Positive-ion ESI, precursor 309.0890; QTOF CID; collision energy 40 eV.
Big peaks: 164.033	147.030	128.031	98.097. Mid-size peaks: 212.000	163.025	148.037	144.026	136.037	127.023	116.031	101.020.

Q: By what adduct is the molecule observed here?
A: [M+H]+
Q: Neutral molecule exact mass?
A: 308.0806
Q: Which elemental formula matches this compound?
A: C12H15F3N2O2S
Q: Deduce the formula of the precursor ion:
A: C12H16F3N2O2S+
Q: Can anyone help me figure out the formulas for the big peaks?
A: 212.000 C6H5F3NO2S+; 148.037 C6H5F3N+; 98.097 C6H12N+
Q: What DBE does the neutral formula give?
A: 5
Q: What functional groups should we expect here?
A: sulfonamide; pyridine; pyrrolidine; trifluoromethyl
Q: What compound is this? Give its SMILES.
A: CC1CN(S(=O)(=O)c2ccc(C(F)(F)F)nc2)CC1C
